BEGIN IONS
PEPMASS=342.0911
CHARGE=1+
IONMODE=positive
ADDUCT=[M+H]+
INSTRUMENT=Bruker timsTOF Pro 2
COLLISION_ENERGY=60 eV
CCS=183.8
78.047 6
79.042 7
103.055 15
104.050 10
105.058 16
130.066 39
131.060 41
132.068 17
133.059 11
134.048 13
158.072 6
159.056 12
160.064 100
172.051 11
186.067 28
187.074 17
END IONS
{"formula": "C17H15N3O3S", "smiles": "Cc1cccc(S(=O)(=O)Nc2cccc(-c3ccc(=O)[nH]n3)c2)c1"}
